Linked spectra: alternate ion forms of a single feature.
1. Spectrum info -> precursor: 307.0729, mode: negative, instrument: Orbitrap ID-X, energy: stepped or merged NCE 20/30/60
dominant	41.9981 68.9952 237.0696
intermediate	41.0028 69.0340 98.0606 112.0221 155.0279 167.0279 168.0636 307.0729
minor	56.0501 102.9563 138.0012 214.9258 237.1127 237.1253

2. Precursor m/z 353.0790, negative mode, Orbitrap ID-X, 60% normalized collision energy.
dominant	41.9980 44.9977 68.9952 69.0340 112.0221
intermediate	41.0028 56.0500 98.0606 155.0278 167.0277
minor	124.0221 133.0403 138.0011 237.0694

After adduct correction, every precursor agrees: 308.0802 from 307.0729 as [M-H]-; 308.0808 from 353.0790 as [M+HCOO]-.
Question: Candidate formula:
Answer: C12H15F3N2O2S
Question: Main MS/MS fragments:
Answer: from the [M+HCOO]- precursor, 112.0221 C5H6NS-, 98.0606 C5H8NO-, 69.0340 C4H5O-, 68.9952 CF3-, 41.9980 CNO-
Question: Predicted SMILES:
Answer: N1(C(=O)Nc2cscc2C)CCC(O)(C(F)(F)F)CC1
